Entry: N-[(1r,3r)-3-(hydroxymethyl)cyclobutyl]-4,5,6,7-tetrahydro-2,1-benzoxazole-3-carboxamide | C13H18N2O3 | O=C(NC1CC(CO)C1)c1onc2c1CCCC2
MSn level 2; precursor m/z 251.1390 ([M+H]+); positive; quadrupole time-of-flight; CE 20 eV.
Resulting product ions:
(67.054,7) <C5H7+>; (122.061,18) <C7H8NO+>; (150.055,30) <C8H8NO2+>; (167.082,100) <C8H11N2O2+>; (179.082,13) <C9H11N2O2+>; (209.093,3) <C10H13N2O3+>; (233.130,11) <C13H17N2O2+>; (251.140,68) <C13H19N2O3+>
Collision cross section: 161.9
